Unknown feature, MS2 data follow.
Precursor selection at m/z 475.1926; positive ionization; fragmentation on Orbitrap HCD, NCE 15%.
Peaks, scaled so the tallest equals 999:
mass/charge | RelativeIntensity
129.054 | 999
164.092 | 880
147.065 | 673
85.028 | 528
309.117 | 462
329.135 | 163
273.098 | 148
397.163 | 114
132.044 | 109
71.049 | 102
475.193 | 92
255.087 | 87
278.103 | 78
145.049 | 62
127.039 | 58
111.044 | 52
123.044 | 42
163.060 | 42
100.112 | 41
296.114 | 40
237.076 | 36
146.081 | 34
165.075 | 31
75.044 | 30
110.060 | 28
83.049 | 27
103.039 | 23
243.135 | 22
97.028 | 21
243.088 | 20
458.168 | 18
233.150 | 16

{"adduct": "[M+NH4]+", "formula": "C20H27NO11", "smiles": "CC1OC(OC2C(OC(C#N)c3ccc(O)cc3)OC(CO)C(O)C2O)C(O)C(O)C1O"}
